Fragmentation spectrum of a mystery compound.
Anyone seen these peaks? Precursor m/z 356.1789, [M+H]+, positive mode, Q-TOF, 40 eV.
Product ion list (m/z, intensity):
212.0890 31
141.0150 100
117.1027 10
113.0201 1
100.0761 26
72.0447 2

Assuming [M+H]+, what neutral mass results? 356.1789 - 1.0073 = 355.1716 Da.
Elemental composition C17H23F2N3O3 (+2.5 ppm, RDBE 7), picked from 46 formulas within 10 ppm.
Working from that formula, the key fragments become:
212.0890 C11H12F2NO+, loss of C6H12N2O2
141.0150 C7H3F2O+, loss of C10H21N3O2
117.1027 C5H13N2O+, loss of C12H11F2NO2
100.0761 C5H10NO+, loss of C12H14F2N2O2
Give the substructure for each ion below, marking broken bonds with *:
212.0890 *C(NC(=O)c1c(F)cccc1F)C(C)C
141.0150 *C(=O)c1c(F)cccc1F
117.1027 *NCCC(=O)N(C)C
100.0761 *CCC(=O)N(C)C
The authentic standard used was 2-[(2,6-difluorophenyl)formamido]-N-[2-(dimethylcarbamoyl)ethyl]-3-methylbutanamide, C17H23F2N3O3, SMILES CC(C)C(NC(=O)c1c(F)cccc1F)C(=O)NCCC(=O)N(C)C.
